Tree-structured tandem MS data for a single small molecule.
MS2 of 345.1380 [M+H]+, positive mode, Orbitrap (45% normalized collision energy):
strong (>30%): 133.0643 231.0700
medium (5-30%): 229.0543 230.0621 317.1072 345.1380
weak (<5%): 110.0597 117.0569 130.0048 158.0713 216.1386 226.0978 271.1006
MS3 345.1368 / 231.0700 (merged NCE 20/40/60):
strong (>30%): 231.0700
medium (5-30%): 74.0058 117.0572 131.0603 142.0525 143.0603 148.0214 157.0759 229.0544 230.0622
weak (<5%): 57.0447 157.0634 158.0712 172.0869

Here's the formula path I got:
C17H21N4O2S+, minus C6H10O2 gives C11H11N4S+
1. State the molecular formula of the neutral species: C17H20N4O2S
2. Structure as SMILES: CCOC(=O)C(CC)Sc1nnc(-c2c[nH]c3ccccc23)n1C
